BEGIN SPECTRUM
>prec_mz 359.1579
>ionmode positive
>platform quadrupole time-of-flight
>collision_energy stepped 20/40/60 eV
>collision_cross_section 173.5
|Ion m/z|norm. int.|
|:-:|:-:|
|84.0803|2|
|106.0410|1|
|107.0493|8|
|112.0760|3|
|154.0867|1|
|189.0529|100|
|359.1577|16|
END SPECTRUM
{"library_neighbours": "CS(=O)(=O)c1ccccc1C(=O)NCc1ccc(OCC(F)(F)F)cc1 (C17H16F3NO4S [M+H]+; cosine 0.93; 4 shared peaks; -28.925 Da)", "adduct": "[M+H]+", "candidate_formulas": "C17H21F3N2O3 (+0.5 ppm), C11H26N4O7S (-4.5 ppm), C15H23FN4O3S (+8.7 ppm); 72 CHNOPSFCl formulas within 10 ppm", "formula": "C17H21F3N2O3", "fragments": "189.0529 C9H8F3O+; 107.0493 C7H7O+", "diagnostic_ions": "107.0493 = hydroxybenzyl", "smiles": "CC(=O)N1CCC(C(=O)NCc2ccc(OCC(F)(F)F)cc2)CC1"}
